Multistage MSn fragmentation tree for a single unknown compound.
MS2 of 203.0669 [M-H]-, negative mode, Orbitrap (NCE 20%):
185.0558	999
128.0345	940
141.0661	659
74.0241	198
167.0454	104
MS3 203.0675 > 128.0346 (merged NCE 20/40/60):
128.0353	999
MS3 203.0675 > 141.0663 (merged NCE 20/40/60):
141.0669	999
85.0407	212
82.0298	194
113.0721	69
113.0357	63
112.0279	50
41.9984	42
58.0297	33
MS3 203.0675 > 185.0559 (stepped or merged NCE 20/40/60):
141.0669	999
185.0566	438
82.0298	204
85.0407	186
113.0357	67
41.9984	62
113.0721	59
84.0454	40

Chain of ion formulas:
C7H11N2O5- -(C2H5NO2)-> C5H6NO3-
C7H11N2O5- -(CH2O3)-> C6H9N2O2-
C7H11N2O5- -(H2O)-> C7H9N2O4-
Formula: C7H12N2O5
Np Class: Amino acids and Peptides; Small peptides; Dipeptides
Smiles: C(NC(=O)CCC(N)C(=O)O)C(=O)O
Name: gamma-Glu-Gly
